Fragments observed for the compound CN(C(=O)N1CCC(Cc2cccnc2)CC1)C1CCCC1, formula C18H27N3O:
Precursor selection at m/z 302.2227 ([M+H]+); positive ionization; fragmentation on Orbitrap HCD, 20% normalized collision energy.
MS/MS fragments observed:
203.118 = 100; 126.091 = 19; 302.223 = 14; 234.160 = 11; 69.070 = 3
